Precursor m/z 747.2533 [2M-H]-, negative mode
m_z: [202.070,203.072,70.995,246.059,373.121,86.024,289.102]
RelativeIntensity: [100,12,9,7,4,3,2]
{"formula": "C19H22N2O4S", "fragments": "202.070 C12H12NS-; 86.024 C3H4NO2-", "smiles": "CCc1ccc(-c2nc(C)c(C(=O)N3CCOC(CC(=O)O)C3)s2)cc1", "instrument": "Bruker timsTOF Pro 2", "collision_energy": "60 eV", "ccs": "260.0"}
